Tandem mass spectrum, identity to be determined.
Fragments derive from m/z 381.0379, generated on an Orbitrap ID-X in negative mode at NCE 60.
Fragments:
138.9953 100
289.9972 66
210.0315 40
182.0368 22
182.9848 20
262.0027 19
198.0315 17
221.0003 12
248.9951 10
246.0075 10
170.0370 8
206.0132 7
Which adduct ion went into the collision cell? [M-H]-. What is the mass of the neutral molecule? 382.0455. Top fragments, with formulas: 289.9972 C14H7ClO5-; 262.0027 C13H7ClO4-; 246.0075 C13H7ClO3-; 182.9848 C8H4ClO3-; 138.9953 C7H4ClO-. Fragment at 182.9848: C8H4ClO3-. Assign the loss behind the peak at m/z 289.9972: C3H7O3. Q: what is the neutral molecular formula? C17H15ClO8. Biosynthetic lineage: Polyketides > Diphenyl ethers (DPEs). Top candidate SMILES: O(C)C(=O)c1cc(O)cc(OC)c1Oc1cc(C)c(Cl)c(O)c1C(=O)O. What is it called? Isodihydromaldoxin.
